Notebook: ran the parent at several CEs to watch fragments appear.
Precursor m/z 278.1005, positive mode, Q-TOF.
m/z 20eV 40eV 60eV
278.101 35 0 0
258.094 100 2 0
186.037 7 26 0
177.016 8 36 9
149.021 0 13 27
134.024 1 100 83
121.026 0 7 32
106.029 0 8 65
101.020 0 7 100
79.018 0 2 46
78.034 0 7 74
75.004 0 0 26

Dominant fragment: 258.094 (C12H14F2NO3+) at low energy, 101.020 (C5H3F2+) at high energy.
Ion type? [M+H]+. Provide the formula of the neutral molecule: C12H14F3NO3. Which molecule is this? {3-methyl-1-[5-methyl-2-(trifluoromethyl)furan-3-carbonyl]azetidin-3-yl}methanol. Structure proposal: Cc1cc(C(=O)N2CC(C)(CO)C2)c(C(F)(F)F)o1.
